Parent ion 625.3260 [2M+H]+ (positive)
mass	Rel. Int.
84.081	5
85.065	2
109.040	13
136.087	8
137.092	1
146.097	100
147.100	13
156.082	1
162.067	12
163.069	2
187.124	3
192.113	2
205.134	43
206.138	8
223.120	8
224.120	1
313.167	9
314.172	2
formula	C17H20N4O2
fragments	313.167 C17H21N4O2+; 223.120 C10H15N4O2+; 205.134 C12H17N2O+; 162.067 C8H8N3O+; 146.097 C10H12N+; 136.087 C7H10N3+; 109.040 C5H5N2O+; 84.081 C5H10N+
smiles	C(=O)(c1cc(C)n[nH]1)N(C)C1CCCN(c2ccccc2)C1=O
instrument	Bruker timsTOF Pro 2
collision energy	60 eV
ccs	247.8
